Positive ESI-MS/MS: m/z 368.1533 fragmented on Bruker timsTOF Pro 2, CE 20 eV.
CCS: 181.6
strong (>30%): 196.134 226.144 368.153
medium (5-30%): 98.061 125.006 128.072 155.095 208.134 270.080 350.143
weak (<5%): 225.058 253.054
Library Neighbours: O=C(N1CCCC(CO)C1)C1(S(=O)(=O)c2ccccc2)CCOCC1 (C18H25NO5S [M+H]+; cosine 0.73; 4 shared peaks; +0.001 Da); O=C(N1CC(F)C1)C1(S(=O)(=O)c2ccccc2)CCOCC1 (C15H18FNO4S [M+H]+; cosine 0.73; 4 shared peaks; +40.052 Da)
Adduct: [M+H]+
Candidate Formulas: C17H23FN3O3P (-0.2 ppm), C18H25NO5S (+1.9 ppm), C18H22FNO6 (+7.9 ppm), C14H27FN3O3PS (-9.4 ppm); 74 CHNOPSFCl formulas within 10 ppm
Formula: C18H25NO5S
Fragments: 350.143 C18H24NO4S+, 270.080 C12H16NO4S+, 226.144 C12H20NO3+, 196.134 C11H18NO2+, 125.006 C6H5OS+
Smiles: CC1(C)C(O)CC1NC(=O)C1(S(=O)(=O)c2ccccc2)CCOCC1
